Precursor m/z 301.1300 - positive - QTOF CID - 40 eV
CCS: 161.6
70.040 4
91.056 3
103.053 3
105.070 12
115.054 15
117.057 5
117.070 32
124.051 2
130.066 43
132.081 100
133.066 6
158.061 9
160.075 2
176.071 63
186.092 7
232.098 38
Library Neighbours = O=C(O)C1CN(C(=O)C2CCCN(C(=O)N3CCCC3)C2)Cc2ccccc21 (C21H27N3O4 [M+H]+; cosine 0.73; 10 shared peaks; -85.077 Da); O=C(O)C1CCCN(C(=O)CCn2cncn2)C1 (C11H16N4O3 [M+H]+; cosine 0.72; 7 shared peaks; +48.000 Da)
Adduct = [M+H]+
Candidate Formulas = C15H16N4O3 (+1.6 ppm), C7H21ClN8OS (-6.8 ppm), C8H21FN6OS2 (+8.3 ppm), C12H26ClO4P (-10.0 ppm); 37 CHNOPSFCl formulas within 10 ppm
Formula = C15H16N4O3
Smiles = O=C(O)C1CN(C(=O)CCn2cncn2)Cc2ccccc21
Name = 2-[3-(1H-1,2,4-triazol-1-yl)propanoyl]-1,2,3,4-tetrahydroisoquinoline-4-carboxylic acid
